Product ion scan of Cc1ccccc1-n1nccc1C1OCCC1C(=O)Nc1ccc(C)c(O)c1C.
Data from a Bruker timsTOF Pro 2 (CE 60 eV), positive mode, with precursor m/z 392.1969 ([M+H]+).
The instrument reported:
mz,intensity,formula
77.0399,24,C6H5+
91.0554,53,C7H7+
108.0818,31,C7H10N+
121.0658,49,C8H9O+
136.0766,100,C8H10NO+
159.0927,46,C10H11N2+
169.0790,42,C11H9N2+
183.0934,41,C12H11N2+
CCS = 196.3
